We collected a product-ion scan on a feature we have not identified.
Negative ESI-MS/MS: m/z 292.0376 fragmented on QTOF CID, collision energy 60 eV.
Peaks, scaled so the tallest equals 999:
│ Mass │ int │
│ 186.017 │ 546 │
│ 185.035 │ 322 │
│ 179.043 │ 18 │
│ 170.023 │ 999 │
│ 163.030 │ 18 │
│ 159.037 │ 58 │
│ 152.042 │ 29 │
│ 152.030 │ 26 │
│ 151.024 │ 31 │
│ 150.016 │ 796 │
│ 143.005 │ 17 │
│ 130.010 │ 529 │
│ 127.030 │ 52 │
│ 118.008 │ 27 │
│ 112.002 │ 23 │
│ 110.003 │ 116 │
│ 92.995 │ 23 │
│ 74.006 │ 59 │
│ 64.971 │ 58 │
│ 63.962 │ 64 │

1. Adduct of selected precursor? [M-H]-
2. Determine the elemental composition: C10H10F3N3O2S
3. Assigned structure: N#Cc1ccc(S(=O)(=O)NCCN)cc1C(F)(F)F
